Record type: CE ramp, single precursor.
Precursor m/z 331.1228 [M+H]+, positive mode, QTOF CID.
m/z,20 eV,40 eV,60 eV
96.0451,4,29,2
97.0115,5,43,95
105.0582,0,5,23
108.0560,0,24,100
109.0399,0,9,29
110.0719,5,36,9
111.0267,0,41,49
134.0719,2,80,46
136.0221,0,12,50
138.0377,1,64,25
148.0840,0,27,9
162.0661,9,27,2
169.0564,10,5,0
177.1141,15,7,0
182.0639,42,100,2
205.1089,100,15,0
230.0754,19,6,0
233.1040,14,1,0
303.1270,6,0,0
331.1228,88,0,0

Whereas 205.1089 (C10H13N4O+) is the most intense fragment under gentle conditions, 108.0560 (C5H6N3+) prevails under harsh ones.
FRAGMENTS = 233.1040 C11H13N4O2+, 205.1089 C10H13N4O+, 182.0639 C9H12NOS+, 177.1141 C9H13N4+, 162.0661 C8H8N3O+, 138.0377 C7H8NS+, 136.0221 C7H6NS+, 134.0719 C7H8N3+
FORMULA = C16H18N4O2S
SMILES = c1cc(C2CN(Cc3cc(-c4cnn(C)c4)no3)CCO2)cs1
